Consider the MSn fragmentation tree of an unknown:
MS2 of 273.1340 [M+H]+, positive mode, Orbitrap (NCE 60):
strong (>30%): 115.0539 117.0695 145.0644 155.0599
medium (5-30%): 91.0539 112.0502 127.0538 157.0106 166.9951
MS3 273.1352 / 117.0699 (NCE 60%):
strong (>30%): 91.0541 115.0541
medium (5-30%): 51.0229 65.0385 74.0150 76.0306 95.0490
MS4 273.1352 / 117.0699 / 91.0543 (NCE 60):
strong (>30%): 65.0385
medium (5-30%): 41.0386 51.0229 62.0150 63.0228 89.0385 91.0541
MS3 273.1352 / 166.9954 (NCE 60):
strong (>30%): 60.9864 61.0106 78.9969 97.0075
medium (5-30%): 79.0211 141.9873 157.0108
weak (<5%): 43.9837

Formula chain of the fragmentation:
C14H17N4O2+, minus C5H8N4O2 gives C9H9+, minus C2H2 gives C7H7+
What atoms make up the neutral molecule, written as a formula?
C14H16N4O2
Q: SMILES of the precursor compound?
O=C(NCCc1n[nH]c(=O)[nH]1)C1CC1c1ccccc1
